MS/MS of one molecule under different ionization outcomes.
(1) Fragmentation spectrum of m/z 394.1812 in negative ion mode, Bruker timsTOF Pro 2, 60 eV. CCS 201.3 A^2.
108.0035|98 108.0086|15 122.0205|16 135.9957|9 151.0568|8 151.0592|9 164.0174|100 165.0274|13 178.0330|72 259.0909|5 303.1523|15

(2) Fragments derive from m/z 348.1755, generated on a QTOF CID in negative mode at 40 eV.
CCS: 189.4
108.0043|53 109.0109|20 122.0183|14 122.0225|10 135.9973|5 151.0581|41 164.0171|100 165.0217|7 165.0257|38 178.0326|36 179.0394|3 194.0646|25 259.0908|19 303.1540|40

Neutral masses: 349.1830 from 394.1812 as [M+HCOO]-; 349.1828 from 348.1755 as [M-H]-.
1. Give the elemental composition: C18H27N3O2S
2. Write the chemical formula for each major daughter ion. from the [M+HCOO]- precursor, 303.1523 C17H23N2OS-, 259.0909 C14H15N2OS-, 178.0330 C9H8NOS-, 164.0174 C8H6NOS-, 151.0592 C9H11S-
3. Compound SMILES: CC(C)Sc1ccc(C(=O)NCCCN2CCCC2C(N)=O)cc1
